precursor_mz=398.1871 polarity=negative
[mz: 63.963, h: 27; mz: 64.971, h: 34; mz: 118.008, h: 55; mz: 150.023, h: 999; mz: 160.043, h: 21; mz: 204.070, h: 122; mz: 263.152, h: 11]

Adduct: [M-H]-
Formula: C17H29N5O4S
Fragments: 204.070 C8H14NO3S-; 150.023 C4H8NO3S-; 64.971 HO2S-
Smiles: CC(C)(C)n1cc(NC(=O)N2CCCC(S(=O)(=O)N3CCOCC3)C2)cn1
Instrument: Bruker timsTOF Pro 2
Collision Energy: 40 eV
Ccs: 198.0
